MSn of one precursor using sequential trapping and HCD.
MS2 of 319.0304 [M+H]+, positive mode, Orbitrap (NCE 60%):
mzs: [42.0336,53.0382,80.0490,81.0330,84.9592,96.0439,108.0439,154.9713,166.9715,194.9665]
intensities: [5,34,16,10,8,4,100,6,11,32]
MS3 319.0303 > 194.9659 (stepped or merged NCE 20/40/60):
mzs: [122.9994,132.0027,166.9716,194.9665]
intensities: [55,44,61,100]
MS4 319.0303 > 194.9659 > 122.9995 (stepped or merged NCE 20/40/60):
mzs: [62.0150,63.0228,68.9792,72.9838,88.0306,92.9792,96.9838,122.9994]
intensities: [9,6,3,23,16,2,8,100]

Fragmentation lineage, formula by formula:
C15H12ClN2O2S+ -(C6H8N2O)-> C9H4ClOS+
1. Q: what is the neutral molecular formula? C15H11ClN2O2S
2. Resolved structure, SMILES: CC(=NNC(=O)c1sc2ccccc2c1Cl)c1ccco1
